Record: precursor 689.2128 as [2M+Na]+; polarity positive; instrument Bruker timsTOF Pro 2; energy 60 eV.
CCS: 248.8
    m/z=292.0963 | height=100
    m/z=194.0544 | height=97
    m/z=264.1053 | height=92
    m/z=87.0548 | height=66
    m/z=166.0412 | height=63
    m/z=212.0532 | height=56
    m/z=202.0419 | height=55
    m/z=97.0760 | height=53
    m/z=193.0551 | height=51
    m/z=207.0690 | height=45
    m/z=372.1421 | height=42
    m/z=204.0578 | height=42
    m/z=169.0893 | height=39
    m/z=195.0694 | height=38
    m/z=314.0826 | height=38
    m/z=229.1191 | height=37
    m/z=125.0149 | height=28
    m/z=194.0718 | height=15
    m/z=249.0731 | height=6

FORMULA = C16H16FN3O4
PRECURSOR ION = C32H32F2N6NaO8+
FRAGMENTS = 97.0760 C5H9N2+
GROUPS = amide, benzene ring, morpholine, aryl fluoride
SMILES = Cc1nnc(C2COCCN2C(=O)C2Cc3cc(F)ccc3O2)o1
